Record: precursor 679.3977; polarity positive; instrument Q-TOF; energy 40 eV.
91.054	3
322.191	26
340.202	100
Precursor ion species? [2M+H]+. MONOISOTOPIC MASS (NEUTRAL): 339.1947. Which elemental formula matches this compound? C20H25N3O2. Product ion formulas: 340.202 C20H26N3O2+, 322.191 C20H24N3O+. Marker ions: 91.054 = benzyl/tropylium. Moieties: amide; alcohol; benzene ring; pyrazole. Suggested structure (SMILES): O=C(Nc1cnn(Cc2ccccc2)c1)C1CC2CC(O)CC(C2)C1.
